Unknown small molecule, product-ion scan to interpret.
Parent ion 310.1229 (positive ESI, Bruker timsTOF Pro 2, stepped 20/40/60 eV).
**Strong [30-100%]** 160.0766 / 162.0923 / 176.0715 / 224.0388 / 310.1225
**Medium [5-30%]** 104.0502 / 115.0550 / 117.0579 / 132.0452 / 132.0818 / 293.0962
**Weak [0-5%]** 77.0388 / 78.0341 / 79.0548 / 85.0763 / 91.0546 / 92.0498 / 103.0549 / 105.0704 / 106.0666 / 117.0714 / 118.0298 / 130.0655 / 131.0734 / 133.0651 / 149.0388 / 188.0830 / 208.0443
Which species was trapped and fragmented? [M+H]+
Best-fit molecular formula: C14H19N3O3S
SMILES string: NC1CCN(S(=O)(=O)c2ccc(N3CCCC3=O)cc2)C1
